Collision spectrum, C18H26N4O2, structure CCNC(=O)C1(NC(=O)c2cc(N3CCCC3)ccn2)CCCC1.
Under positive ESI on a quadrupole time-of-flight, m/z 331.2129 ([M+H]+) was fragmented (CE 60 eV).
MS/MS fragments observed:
strong (>30%): 147.092 [C9H11N2+]
medium (5-30%): 120.081 [C8H10N+] 130.065 [C9H8N+]
weak (<5%): 105.045 [C6H5N2+] 119.061 [C7H7N2+] 121.079 132.068 [C8H8N2+] 240.150 [C15H18N3+]
Collision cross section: 186.6
